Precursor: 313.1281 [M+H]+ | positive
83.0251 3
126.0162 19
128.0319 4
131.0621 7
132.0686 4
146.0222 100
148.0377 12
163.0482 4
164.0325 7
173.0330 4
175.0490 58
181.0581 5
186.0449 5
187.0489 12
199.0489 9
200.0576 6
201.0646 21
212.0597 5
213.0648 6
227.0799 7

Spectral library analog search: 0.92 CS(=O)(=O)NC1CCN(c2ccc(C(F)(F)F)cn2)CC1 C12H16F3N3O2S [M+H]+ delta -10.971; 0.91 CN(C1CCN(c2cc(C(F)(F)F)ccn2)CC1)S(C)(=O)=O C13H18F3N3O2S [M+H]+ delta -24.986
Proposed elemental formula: C14H15F3N4O
Structure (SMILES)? Cc1noc(C2CCN(c3ccc(C(F)(F)F)cn3)CC2)n1
Library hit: 2-[4-(3-methyl-1,2,4-oxadiazol-5-yl)piperidin-1-yl]-5-(trifluoromethyl)pyridine
MS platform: Bruker timsTOF Pro 2
Energy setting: 60 eV
CCS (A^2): 169.4
